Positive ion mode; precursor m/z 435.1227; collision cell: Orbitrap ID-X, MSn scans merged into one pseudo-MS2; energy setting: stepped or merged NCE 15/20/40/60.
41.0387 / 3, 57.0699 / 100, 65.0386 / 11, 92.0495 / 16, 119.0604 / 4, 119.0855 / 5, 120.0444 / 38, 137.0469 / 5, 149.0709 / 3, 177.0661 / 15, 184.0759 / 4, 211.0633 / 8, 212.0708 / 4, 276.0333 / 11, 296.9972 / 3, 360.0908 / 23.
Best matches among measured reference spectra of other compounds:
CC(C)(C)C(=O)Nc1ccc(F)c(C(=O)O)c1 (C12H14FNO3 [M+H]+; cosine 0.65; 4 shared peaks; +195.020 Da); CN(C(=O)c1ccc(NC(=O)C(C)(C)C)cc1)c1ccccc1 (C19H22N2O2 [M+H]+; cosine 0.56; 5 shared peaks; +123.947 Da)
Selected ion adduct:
[M+H]+
Which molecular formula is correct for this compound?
C20H22N2O7S
Annotated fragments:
360.0908 C18H18NO5S+, 177.0661 C9H9N2O2+, 120.0444 C7H6NO+, 92.0495 C6H6N+, 57.0699 C4H9+
Any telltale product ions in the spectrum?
57.0699 = butyl cation
What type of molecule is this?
Benzene and substituted derivatives / Benzoic acids and derivatives
Give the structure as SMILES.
CC(C)(C)C(=O)Oc1ccc(S(=O)(=O)Nc2ccccc2C(=O)NCC(=O)O)cc1
Name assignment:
Sivelestat
